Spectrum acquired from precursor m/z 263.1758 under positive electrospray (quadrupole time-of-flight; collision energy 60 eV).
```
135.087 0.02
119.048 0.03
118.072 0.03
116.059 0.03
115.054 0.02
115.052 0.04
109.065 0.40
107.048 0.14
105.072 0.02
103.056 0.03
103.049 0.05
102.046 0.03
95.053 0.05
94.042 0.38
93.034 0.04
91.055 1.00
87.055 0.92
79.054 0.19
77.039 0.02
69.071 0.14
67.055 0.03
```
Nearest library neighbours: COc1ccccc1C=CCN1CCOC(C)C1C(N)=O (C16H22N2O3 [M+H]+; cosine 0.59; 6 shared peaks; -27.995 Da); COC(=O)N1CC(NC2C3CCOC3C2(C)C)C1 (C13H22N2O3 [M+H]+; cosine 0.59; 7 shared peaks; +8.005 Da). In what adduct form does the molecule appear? [M+H]+. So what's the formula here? C15H22N2O2. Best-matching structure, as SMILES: Cc1cccc(OCCNC(=O)NC2CCCC2)c1.
